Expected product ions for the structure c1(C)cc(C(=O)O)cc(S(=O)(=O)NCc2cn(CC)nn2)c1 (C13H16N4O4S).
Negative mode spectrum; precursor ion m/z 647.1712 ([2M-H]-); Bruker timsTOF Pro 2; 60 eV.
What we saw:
155.0170[342] C7H7O2S-|170.0279[999] C7H8NO2S-|221.0389[116]|251.0609[52] C10H11N4O2S-|279.0923[197] C12H15N4O2S-|323.0818[144] C13H15N4O4S-
